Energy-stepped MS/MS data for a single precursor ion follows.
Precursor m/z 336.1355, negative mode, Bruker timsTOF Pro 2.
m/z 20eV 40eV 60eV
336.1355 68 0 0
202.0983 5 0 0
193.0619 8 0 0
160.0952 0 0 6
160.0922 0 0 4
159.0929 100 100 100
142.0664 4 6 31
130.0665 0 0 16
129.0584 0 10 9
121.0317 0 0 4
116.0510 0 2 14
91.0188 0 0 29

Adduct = [M-H]-
Formula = C19H19N3O3
Smiles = C1Oc2ccc(CNC(=O)NCCc3c[nH]c4ccccc34)cc2O1
